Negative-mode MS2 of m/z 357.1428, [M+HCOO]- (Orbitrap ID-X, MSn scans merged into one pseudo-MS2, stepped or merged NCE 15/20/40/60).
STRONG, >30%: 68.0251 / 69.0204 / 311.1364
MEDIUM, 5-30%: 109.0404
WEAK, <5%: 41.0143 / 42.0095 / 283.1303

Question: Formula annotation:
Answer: C14H16N8O
Question: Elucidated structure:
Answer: O=C(CCCn1cnnn1)Nc1ccc(Cn2cncn2)cc1
